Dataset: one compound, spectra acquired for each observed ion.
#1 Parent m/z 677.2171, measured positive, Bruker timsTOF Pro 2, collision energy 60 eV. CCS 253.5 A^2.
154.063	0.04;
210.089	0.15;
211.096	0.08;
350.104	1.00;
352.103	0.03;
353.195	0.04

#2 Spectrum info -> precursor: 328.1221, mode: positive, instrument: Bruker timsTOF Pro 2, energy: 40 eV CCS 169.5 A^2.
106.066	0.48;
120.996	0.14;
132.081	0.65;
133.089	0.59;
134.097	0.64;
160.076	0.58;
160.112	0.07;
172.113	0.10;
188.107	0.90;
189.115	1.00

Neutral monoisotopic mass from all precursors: 327.1139 from 677.2171 as [2M+Na]+, 327.1148 from 328.1221 as [M+H]+.
1. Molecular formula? C15H21NO5S
2. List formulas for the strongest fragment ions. from the [2M+Na]+ precursor, 350.104 C15H21NNaO5S+; 210.089 C12H13NNaO+; 154.063 C9H9NNa+
3. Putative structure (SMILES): CC(C(=O)N1CCCc2ccccc21)S(=O)(=O)CC(O)CO
